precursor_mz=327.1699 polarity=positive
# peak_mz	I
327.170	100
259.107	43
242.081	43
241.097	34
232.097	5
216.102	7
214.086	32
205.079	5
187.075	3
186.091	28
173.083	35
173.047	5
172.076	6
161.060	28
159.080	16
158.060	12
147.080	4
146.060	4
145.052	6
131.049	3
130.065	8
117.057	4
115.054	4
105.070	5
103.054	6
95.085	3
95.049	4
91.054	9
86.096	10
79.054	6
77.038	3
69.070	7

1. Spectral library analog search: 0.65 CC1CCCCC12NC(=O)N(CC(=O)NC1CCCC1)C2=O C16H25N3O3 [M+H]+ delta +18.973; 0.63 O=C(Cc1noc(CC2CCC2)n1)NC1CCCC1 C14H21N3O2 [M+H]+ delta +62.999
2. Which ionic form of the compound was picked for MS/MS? [M+H]+
3. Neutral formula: C19H22N2O3
4. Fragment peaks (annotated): 259.107 C14H15N2O3+; 242.081 C14H12NO3+; 241.097 C14H13N2O2+; 214.086 C13H12NO2+; 173.083 C11H11NO+
5. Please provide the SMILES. C1CCC(NC(=O)Cc2cc(-c3ccc4c(c3)CC(C)O4)on2)C1
6. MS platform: Orbitrap ID-X, MSn scans merged into one pseudo-MS2
7. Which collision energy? stepped or merged NCE 20/30/40/60
